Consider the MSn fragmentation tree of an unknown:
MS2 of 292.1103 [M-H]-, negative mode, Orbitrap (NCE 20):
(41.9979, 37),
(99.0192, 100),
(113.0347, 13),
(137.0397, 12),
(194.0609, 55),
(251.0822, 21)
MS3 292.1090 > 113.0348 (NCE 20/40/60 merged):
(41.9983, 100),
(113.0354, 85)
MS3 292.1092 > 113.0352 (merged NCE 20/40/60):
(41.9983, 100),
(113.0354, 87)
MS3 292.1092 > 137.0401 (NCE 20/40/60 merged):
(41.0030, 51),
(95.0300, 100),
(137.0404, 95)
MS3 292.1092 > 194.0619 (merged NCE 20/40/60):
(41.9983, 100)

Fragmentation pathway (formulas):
C14H15FN3O3- -(C10H10FNO)-> C4H5N2O2-
C14H15FN3O3- -(C10H10FNO)-> C4H5N2O2-
C14H15FN3O3- -(C4H6N2O)-> C10H9FNO2-
1. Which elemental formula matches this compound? C14H16FN3O3
2. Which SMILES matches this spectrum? Cc1nocc1NC(=O)NCC(C)(O)c1ccc(F)cc1
